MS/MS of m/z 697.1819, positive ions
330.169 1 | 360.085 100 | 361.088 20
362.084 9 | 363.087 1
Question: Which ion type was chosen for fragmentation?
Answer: [2M+Na]+
Question: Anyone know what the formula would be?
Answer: C14H18F3NO3S
Question: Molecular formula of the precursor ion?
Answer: C28H36F6N2NaO6S2+
Question: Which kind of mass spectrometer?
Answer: Bruker timsTOF Pro 2
Question: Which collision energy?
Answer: stepped 20/40/60 eV
Question: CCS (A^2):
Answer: 252.0
